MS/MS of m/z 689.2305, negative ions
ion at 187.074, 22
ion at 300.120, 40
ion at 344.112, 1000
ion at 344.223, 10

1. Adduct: [2M-H]-
2. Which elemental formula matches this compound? C16H18F3NO4
3. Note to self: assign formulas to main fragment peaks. 344.112 C16H17F3NO4-
4. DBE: 7
5. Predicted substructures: carboxylic acid, amide, benzene ring, morpholine, trifluoromethyl
6. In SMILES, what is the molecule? CC(C)(C(=O)N1CCOC(C(=O)O)C1)c1cccc(C(F)(F)F)c1
7. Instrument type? Bruker timsTOF Pro 2
8. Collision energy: 40 eV
9. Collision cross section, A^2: 245.9
